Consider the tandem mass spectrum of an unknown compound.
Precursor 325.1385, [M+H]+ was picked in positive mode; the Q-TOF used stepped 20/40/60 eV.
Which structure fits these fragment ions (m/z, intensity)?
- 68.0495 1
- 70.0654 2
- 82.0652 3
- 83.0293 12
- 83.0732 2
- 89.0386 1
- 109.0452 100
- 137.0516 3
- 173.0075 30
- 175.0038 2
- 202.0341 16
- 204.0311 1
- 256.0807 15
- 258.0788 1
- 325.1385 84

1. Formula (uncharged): C16H21FN2O2S
2. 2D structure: O=S(=O)(c1cc(C)cc(F)c1)N1CCC(N2CC=CC2)CC1
